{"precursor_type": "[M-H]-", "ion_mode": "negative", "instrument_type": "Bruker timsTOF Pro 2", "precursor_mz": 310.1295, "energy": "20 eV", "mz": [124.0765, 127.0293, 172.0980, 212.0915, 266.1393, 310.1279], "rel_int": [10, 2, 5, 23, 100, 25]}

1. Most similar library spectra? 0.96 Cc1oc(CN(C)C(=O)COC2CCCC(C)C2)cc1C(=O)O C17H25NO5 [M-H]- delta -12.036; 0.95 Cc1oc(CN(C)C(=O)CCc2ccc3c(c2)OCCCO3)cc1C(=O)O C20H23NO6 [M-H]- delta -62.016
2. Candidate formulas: C15H21NO6 (-0.4 ppm), C13H21ClF3N3 (-2.7 ppm), C11H23ClFN5S (+6.8 ppm), C13H20F3NO4 (+7.5 ppm); 26 CHNOPSFCl formulas within 10 ppm
3. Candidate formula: C15H21NO6
4. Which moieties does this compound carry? carboxylic acid, amide, furan
5. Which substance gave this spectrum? 2-methyl-5-({N-methyl-2-[(oxolan-2-yl)methoxy]acetamido}methyl)furan-3-carboxylic acid
6. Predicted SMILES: Cc1oc(CN(C)C(=O)COCC2CCCO2)cc1C(=O)O
